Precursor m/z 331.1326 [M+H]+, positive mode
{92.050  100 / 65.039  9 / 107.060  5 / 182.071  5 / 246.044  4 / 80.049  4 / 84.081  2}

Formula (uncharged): C17H19ClN4O. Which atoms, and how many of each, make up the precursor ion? C17H20ClN4O+. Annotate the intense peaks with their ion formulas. 246.044 C12H9ClN3O+, 182.071 C11H8N3+, 107.060 C6H7N2+, 92.050 C6H6N+, 65.039 C5H5+. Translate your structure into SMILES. O=C(c1cnc(NCc2cccnc2)c(Cl)c1)N1CCCCC1. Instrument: Bruker timsTOF Pro 2. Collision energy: 60 eV. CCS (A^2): 190.1.
